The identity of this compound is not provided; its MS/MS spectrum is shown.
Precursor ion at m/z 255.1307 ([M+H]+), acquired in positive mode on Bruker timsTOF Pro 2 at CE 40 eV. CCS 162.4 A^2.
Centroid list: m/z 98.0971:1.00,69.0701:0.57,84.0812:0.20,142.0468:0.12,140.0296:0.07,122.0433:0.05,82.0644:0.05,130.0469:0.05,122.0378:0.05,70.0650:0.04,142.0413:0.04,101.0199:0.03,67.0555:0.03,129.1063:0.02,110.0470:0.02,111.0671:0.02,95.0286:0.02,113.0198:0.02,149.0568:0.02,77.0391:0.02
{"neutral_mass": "254.1231", "precursor_ion": "C13H17F2N2O+", "fragments": "142.0468 C7H6F2N+, 140.0296 C7H4F2N+, 98.0971 C6H12N+, 84.0812 C5H10N+, 82.0644 C5H8N+, 70.0650 C4H8N+, 69.0701 C5H9+", "diagnostic_ions": "70.0650 = pyrrolinium (proline/pyrrolidine immonium)", "formula": "C13H16F2N2O", "rdbe": "6", "groups": "amide, primary amine, benzene ring, pyrrolidine, aryl fluoride", "smiles": "NCC1CCN(C(=O)Cc2cccc(F)c2F)C1", "name": "1-[3-(aminomethyl)pyrrolidin-1-yl]-2-(2,3-difluorophenyl)ethan-1-one"}
